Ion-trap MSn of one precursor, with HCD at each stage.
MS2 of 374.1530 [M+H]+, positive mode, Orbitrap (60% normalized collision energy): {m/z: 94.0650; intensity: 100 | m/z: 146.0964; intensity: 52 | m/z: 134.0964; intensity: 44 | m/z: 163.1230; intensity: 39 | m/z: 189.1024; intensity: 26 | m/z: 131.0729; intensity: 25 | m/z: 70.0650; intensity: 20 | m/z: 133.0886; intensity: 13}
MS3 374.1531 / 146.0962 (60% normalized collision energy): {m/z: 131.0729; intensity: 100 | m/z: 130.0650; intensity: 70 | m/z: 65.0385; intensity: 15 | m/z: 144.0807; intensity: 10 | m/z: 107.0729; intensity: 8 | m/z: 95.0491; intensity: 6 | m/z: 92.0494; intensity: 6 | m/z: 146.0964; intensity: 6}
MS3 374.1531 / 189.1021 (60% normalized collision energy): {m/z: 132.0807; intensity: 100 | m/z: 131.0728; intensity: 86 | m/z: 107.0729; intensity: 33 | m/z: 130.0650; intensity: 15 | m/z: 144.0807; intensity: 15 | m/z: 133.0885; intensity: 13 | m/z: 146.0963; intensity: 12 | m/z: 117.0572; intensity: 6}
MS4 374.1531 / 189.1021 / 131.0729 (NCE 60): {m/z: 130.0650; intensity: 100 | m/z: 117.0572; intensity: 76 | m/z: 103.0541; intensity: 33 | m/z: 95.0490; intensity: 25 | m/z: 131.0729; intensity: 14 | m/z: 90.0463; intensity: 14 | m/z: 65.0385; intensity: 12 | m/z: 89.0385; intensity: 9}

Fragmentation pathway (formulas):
C19H24N3O3S+, minus C9H12N2O3S gives C10H12N+
C19H24N3O3S+, minus C8H11NO2S gives C11H13N2O+, minus C2H4NO gives C9H9N+
{"formula": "C19H23N3O3S", "smiles": "Cc1cccc(C2CCCN2C(=O)NCc2ccc(S(C)(=O)=O)cc2)n1"}
